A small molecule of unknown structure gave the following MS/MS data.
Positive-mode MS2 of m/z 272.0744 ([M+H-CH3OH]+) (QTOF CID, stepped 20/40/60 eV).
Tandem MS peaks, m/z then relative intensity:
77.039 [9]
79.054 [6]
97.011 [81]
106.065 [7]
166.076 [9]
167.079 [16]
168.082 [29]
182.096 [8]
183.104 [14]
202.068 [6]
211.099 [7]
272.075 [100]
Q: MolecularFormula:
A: C16H17NO3S
Q: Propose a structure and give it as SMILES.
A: COC(=O)c1ccc(C)c(NC(=O)CCc2cccs2)c1
